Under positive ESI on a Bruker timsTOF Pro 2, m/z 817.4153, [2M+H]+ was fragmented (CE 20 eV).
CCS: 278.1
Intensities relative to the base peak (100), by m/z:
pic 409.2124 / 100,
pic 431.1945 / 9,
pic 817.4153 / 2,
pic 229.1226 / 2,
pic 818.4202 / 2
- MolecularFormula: C24H28N2O4
- What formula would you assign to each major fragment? 409.2124 C24H29N2O4+
- Putative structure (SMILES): O(CC(N)=O)c1cccc(CNC(=O)C2CC23CCOc2ccc(C(C)C)cc23)c1
